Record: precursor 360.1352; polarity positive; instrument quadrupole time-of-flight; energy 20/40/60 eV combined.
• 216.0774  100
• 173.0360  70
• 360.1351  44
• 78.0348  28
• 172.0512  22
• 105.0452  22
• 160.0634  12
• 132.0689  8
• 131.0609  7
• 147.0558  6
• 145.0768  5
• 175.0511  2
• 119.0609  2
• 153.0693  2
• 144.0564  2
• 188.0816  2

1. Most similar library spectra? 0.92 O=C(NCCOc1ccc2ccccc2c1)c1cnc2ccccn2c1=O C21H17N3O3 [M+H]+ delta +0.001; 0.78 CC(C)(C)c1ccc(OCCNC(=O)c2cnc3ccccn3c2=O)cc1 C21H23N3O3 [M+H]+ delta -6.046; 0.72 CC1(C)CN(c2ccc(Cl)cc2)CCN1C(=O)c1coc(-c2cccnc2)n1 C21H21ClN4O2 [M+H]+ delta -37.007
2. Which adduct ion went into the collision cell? [M+H]+
3. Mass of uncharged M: 359.1270
4. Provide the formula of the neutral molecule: C21H17N3O3
5. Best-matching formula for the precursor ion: C21H18N3O3+
6. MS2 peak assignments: 216.0774 C11H10N3O2+; 173.0360 C9H5N2O2+; 172.0512 C9H6N3O+
7. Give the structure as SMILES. O=C(NCCOc1cccc2ccccc12)c1cnc2ccccn2c1=O
